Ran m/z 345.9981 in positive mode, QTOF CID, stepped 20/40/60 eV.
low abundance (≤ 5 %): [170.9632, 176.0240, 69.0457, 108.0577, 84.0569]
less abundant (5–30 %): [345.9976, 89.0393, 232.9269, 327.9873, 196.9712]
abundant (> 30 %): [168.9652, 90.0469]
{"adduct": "[M+H]+", "formula": "C10H12BrN5O2S", "smiles": "Cc1c(Br)cccc1S(=O)(=O)NCc1nnn(C)n1", "name": "3-bromo-2-methyl-N-[(2-methyl-2H-1,2,3,4-tetrazol-5-yl)methyl]benzene-1-sulfonamide"}
